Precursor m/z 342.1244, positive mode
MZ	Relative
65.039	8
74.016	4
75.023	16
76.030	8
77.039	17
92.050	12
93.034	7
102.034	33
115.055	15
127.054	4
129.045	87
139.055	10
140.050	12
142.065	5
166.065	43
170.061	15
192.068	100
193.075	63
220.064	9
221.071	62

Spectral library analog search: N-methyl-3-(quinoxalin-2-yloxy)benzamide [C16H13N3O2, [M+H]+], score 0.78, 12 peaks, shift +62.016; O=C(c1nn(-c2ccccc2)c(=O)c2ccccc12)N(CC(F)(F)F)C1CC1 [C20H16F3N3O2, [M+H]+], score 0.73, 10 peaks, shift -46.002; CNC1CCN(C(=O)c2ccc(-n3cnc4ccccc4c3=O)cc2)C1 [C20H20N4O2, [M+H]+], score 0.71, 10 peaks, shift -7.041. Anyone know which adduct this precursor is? [M+H]+. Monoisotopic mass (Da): 341.1164. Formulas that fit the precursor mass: C10H17F6N3O3 (-0.8 ppm), C21H15N3O2 (+2.0 ppm), C11H21F5NO3P (-2.3 ppm), C11H16FN9OS (-3.3 ppm); 65 CHNOPSFCl formulas within 10 ppm. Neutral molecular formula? C21H15N3O2. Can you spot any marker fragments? 77.039 = phenyl. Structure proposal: O=C(Nc1ccccc1)c1cccc(Oc2cnc3ccccc3n2)c1. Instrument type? Bruker timsTOF Pro 2. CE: 60 eV. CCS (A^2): 187.8.
